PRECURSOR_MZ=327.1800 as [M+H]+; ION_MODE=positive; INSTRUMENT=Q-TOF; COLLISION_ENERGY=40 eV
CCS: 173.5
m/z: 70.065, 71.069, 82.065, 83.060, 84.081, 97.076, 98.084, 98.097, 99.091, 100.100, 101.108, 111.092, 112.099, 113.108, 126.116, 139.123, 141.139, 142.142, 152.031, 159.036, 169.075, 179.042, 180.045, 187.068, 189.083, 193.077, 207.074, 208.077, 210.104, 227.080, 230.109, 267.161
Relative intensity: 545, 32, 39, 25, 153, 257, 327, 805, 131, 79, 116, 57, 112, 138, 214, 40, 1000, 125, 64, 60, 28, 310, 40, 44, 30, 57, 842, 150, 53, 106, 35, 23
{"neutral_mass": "326.1718", "candidate_formulas": "C16H21F3N4 (+2.7 ppm), C18H27FO2S (+3.5 ppm), C18H22N4O2 (-4.8 ppm); 31 CHNOPSFCl formulas within 10 ppm", "formula": "C16H21F3N4", "fragments": "207.074 C11H9F2N2+; 179.042 C9H5F2N2+; 141.139 C8H17N2+; 126.116 C7H14N2+; 98.097 C6H12N+; 98.084 C5H10N2+; 97.076 C5H9N2+; 70.065 C4H8N+", "groups": "tertiary amine; aniline nitrogen; nitrile; benzene ring; piperazine; trifluoromethyl", "smiles": "CC(CN1CCN(C)CC1)Nc1ccc(C(F)(F)F)c(C#N)c1"}
